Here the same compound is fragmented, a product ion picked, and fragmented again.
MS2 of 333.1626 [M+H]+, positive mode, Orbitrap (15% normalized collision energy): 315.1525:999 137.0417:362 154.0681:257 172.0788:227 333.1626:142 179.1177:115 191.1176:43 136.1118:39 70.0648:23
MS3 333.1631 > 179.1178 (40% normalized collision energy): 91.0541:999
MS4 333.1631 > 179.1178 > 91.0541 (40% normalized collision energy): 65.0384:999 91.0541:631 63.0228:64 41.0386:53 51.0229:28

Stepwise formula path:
C18H25N2O2S+ -(C8H10OS)-> C10H15N2O+ -(C3H8N2O)-> C7H7+
1. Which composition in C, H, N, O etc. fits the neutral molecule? C18H24N2O2S
2. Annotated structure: c1ccccc1CCCNC(=O)NCC(C)(O)Cc1ccsc1
3. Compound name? 3-{2-hydroxy-2-[(thiophen-3-yl)methyl]propyl}-1-(3-phenylpropyl)urea
